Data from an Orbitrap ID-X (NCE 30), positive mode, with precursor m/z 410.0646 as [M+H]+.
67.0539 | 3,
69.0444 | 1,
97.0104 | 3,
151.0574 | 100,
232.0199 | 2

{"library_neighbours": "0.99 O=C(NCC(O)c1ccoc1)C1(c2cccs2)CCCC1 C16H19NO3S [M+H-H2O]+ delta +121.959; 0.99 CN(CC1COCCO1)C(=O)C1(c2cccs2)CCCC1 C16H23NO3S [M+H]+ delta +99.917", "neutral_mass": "409.0573", "candidate_formulas": "C19H20ClNO3S2 (0.0 ppm), C11H22Cl2N3O7P (+0.2 ppm), C12H11N9O6S (+4.9 ppm); 111 CHNOPSFCl formulas within 5 ppm", "formula": "C19H20ClNO3S2", "smiles": "O=C(N1CC(S(=O)(=O)c2ccc(Cl)cc2)C1)C1(c2cccs2)CCCC1"}
